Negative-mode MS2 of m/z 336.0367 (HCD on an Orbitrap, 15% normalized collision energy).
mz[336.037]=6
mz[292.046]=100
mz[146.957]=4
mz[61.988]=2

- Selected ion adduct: [M-H]-
- Which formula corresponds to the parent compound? C15H15NO4S2
- Assign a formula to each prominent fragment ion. 292.046 C14H14NO2S2-; 146.957 C4H3O2S2-
- Neutral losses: CO2 (carbon dioxide) to 292.046
- Annotation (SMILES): c1(S(=O)(=O)N(Cc2ccccc2)C2CC2)csc(C(=O)O)c1
